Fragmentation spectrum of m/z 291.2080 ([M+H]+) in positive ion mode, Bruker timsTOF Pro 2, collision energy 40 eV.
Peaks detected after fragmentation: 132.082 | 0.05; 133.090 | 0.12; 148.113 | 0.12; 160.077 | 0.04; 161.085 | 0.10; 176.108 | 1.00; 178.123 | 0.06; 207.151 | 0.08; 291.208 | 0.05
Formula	C17H26N2O2
Groups	amide; alcohol; pyridine
Smiles	CCc1nc(C(C)C)ccc1C(=O)N(C)CC1(CO)CC1
